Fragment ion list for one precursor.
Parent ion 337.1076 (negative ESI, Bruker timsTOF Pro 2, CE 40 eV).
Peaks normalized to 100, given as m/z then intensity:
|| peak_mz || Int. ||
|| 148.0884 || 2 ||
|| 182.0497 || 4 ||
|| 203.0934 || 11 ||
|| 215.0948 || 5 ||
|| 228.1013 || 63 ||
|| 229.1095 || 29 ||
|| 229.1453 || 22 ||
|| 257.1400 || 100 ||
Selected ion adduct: [M-H]-
Top-ranked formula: C15H19ClN4O3
Write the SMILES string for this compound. C1CCCN1c1ncc(Cl)c(C(=O)NC2(C(=O)O)CCCC2)n1
Compound: 1-[5-chloro-2-(pyrrolidin-1-yl)pyrimidine-4-amido]cyclopentane-1-carboxylic acid
